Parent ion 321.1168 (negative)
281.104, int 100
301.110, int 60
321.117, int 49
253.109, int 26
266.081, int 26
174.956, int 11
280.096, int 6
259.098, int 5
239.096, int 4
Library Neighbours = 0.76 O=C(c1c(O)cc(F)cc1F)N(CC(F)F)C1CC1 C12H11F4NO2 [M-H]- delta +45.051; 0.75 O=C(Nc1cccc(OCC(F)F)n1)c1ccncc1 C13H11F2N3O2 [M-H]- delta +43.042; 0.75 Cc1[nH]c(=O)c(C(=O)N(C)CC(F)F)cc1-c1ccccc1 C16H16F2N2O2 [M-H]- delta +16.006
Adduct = [M-H]-
Formula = C15H16F2N4O2
Fragments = 301.110 C15H14FN4O2-; 281.104 C15H13N4O2-; 266.081 C14H10N4O2-; 253.109 C14H13N4O-
Smiles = C(=O)(Nc1cnn(C)c1C(F)F)c1ccc(C)c(NC(C)=O)c1
Instrument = Orbitrap ID-X
Collision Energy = 20% (normalized)
